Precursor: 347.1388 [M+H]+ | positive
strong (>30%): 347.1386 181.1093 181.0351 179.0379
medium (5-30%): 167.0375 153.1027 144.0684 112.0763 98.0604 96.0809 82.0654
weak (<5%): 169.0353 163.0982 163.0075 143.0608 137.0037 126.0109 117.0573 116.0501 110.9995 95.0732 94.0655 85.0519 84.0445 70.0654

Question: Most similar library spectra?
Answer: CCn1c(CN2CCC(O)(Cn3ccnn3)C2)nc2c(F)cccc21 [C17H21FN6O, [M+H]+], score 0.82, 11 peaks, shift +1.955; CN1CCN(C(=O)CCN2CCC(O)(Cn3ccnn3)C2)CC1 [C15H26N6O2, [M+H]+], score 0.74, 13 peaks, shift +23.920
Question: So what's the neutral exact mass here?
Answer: 346.1309
Question: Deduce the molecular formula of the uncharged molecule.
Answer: C16H19ClN6O
Question: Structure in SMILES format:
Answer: Cn1c(CN2CCC(O)(Cn3ccnn3)C2)nc2ccc(Cl)cc21
Question: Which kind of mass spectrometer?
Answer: Bruker timsTOF Pro 2
Question: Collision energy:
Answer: 20/40/60 eV combined
Question: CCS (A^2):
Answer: 176.2
